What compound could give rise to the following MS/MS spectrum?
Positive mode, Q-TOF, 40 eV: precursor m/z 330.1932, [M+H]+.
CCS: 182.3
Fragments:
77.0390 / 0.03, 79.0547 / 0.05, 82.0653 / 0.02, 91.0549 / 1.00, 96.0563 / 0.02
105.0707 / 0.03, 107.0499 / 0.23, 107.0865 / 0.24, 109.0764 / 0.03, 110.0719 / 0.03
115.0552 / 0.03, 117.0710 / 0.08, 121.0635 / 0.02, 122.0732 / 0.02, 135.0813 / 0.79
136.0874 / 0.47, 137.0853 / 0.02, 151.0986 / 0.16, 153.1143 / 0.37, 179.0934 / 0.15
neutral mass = 329.1852
precursor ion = C17H24N5O2+
fragments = 136.0874 C7H10N3+; 135.0813 C9H11O+; 91.0549 C7H7+
diagnostic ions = 91.0549 = benzyl/tropylium, 77.0390 = phenyl
formula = C17H23N5O2
rdbe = 9
groups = urea; benzene ring; piperidine
smiles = C1CN(C(=O)NCc2ccccc2OCC)CCC1c1nnc[nH]1
